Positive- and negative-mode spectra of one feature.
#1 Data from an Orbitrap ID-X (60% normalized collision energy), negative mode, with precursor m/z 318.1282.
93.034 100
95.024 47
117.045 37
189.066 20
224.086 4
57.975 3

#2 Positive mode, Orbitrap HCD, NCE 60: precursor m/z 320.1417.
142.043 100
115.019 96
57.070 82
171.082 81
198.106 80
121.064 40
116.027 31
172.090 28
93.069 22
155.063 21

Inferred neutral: 319.1355 from 318.1282 as [M-H]-; 319.1344 from 320.1417 as [M+H]+
Determine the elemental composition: C16H21N3O2S. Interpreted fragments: from the [M-H]- precursor, 224.086 C10H14N3OS-, 93.034 C6H5O-. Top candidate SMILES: CC(Oc1ccccc1)C(=O)Nc1nnc(CC(C)(C)C)s1.
